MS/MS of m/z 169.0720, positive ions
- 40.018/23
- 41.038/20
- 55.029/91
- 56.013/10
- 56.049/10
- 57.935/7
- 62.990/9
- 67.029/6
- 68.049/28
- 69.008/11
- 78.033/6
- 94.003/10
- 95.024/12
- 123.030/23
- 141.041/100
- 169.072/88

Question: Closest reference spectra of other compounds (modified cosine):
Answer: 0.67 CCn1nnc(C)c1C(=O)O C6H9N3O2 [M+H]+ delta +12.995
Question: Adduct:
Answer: [M+H]+
Question: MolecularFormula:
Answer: C6H8N4O2
Question: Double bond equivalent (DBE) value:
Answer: 5
Question: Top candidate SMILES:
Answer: O=C(O)C1=NC2=NCCCN2N1
Question: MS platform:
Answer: Orbitrap ID-X
Question: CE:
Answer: NCE 60
